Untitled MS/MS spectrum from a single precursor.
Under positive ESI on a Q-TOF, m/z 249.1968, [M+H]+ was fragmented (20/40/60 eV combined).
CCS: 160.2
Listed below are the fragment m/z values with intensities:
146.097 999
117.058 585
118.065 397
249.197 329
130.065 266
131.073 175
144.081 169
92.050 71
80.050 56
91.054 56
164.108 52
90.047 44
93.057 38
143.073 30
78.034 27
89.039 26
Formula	C15H24N2O
Smiles	C1CCC1C(NCC(O)C(C)C)c1ccccn1
